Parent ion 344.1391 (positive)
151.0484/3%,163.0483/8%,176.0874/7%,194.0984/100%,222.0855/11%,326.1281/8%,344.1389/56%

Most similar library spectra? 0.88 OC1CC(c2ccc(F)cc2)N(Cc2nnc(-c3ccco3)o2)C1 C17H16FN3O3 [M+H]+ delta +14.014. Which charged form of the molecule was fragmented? [M+H]+. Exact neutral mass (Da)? 343.1308. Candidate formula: C16H17F4N3O. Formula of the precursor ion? C16H18F4N3O+. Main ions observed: 326.1281 C16H16F4N3+, 222.0855 C8H11F3N3O+, 194.0984 C11H13FNO+, 176.0874 C11H11FN+. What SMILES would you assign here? OC1CC(c2ccc(F)cc2)N(Cc2nccn2CC(F)(F)F)C1. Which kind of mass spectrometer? Bruker timsTOF Pro 2. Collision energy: 20 eV. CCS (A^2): 171.0.
